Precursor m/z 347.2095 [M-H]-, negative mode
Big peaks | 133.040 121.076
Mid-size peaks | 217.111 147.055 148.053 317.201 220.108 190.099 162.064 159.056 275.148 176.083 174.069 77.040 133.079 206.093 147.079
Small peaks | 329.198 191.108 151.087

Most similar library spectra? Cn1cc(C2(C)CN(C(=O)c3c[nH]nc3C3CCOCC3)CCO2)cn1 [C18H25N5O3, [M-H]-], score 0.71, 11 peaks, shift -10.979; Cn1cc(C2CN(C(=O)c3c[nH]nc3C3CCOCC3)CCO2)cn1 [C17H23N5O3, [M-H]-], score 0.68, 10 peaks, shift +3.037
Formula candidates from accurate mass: C18H28N4O3 (+1.8 ppm), C16H33N2O4P (-2.9 ppm), C17H32O7 (+5.7 ppm), C13H26F2N8O (-8.6 ppm), C18H33FO3S (+9.6 ppm); 22 CHNOPSFCl formulas within 10 ppm
What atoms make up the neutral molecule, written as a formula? C18H28N4O3
Key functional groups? amide, tertiary amine, piperazine, pyrazole
Canonical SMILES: C1CC(c2n[nH]cc2C(=O)N2CCN(CC3CCOC3)CC2)CCO1
MS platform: Bruker timsTOF Pro 2
CE: 60 eV
Collision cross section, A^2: 196.2
